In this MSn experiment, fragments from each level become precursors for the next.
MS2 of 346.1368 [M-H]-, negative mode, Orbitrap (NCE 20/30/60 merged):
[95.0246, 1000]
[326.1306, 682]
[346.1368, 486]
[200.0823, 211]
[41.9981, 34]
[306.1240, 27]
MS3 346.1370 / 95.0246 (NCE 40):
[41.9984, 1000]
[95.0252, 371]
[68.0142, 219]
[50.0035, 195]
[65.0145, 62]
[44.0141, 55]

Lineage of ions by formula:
C18H18F2N3O2-, minus C14H15F2NO gives C4H3N2O-
1. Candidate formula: C18H19F2N3O2
2. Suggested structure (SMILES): O=C(Nc1cccc(Cn2cccnc2=O)c1)C1CCCC(F)(F)C1
